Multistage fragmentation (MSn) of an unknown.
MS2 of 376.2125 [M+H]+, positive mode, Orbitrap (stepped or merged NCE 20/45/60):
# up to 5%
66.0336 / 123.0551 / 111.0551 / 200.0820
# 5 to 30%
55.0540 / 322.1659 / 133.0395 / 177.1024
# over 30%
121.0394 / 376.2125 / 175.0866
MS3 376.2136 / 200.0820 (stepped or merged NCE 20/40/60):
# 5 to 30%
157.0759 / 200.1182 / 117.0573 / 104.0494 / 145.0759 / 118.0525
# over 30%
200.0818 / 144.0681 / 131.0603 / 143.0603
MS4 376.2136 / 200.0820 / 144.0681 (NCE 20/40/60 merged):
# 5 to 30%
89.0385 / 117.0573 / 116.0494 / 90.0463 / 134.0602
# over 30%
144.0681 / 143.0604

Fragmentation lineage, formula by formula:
C22H26N5O+, minus C11H16N2 gives C11H10N3O+, minus C2H2NO gives C9H8N2+
Suggest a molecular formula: C22H25N5O
What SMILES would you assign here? O=C(c1ccc(NCC2CC2)nc1)N1CCC(c2c[nH]c3ncccc23)CC1
